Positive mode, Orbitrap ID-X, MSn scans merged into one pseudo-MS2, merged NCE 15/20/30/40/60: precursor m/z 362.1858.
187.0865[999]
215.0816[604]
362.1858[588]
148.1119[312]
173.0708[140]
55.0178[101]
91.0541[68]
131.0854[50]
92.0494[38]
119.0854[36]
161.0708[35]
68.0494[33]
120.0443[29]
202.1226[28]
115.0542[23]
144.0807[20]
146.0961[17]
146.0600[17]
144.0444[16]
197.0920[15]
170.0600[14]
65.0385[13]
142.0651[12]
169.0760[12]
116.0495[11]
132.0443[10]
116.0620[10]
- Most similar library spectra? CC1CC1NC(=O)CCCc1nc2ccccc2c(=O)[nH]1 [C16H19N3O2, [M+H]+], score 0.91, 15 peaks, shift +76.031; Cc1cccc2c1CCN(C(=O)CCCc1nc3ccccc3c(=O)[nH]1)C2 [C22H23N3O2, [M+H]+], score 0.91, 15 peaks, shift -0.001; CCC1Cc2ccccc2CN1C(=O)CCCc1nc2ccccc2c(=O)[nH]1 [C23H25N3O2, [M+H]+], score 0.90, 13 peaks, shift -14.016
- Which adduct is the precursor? [M+H]+
- Which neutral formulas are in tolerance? C22H23N3O2 (-1.4 ppm), C13H29ClFN3O5 (+1.5 ppm), C15H28FN5S2 (+4.2 ppm), C10H26F2N7O3P (-4.9 ppm); 26 CHNOPSFCl formulas within 5 ppm
- What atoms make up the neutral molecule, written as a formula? C22H23N3O2
- Exercise: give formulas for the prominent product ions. 215.0816 C12H11N2O2+; 187.0865 C11H11N2O+; 173.0708 C10H9N2O+; 148.1119 C10H14N+; 131.0854 C10H11+; 92.0494 C6H6N+; 91.0541 C7H7+; 55.0178 C3H3O+
- Structure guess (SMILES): C(=O)(CCCc1nc2ccccc2c(=O)[nH]1)N1Cc2ccccc2C(C)C1
